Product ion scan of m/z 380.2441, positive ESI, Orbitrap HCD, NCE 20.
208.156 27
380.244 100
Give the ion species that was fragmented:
[M+H]+
Possible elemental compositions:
C18H34FNO6 (-0.5 ppm), C14H30F5N5O (-0.6 ppm), C22H29N5O (-1.0 ppm), C14H31ClFN9 (-1.8 ppm), C17H29F4N5 (+2.4 ppm); 12 CHNOPSFCl formulas within 5 ppm
Assigned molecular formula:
C22H29N5O
Q: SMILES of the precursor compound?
C1CC(c2nnc3n2CCNC3)CCN1C(=O)CC1CCc2ccccc2C1
